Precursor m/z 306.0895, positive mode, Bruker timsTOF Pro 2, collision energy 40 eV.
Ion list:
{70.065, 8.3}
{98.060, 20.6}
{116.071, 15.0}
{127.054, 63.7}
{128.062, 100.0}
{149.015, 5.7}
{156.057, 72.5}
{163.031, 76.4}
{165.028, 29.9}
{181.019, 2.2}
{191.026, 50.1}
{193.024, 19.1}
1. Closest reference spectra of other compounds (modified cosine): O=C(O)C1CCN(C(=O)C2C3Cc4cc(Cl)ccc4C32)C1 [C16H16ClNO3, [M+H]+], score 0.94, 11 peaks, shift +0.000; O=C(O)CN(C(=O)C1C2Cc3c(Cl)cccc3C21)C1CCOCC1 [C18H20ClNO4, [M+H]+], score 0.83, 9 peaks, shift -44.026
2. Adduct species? [M+H]+
3. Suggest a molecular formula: C16H16ClNO3
4. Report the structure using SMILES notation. O=C(O)C1CCN(C(=O)C2C3Cc4c(Cl)cccc4C32)C1
